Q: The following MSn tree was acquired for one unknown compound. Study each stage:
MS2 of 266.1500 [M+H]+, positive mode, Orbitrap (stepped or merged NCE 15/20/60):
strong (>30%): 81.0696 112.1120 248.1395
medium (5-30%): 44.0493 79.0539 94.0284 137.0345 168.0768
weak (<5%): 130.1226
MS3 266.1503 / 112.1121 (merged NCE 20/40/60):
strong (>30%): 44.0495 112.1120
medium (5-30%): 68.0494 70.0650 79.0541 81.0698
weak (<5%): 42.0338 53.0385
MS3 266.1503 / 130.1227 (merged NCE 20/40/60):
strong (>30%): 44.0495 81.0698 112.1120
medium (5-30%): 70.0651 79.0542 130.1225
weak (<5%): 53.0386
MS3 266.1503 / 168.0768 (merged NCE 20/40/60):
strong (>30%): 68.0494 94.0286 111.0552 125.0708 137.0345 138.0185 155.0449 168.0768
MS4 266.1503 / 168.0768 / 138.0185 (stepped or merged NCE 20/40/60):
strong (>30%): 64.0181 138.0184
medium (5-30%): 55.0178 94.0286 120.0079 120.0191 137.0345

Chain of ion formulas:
C13H20N3O3+, minus C6H6N2O3 gives C7H14N+
C13H20N3O3+, minus C6H4N2O2 gives C7H16NO+
C13H20N3O3+, minus C6H10O gives C7H10N3O2+
Suggest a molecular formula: C13H19N3O3
Give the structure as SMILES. CN(CC1(O)CCCC1)C(=O)c1cc(C(N)=O)c[nH]1
